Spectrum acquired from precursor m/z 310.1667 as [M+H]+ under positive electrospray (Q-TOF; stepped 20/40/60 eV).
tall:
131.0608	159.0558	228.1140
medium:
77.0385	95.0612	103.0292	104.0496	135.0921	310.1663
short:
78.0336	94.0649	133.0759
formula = C17H19N5O
smiles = C(=O)(c1cn2c(C)cccc2n1)N1CCCC1c1cnn(C)c1
